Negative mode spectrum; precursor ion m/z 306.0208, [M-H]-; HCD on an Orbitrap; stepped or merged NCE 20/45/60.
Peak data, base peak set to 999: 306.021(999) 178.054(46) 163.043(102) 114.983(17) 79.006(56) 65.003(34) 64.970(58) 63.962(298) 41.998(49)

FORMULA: C11H14ClNO5S
SMILES: O=C(NS(=O)(=O)CC1CCCCO1)c1ccc(Cl)o1
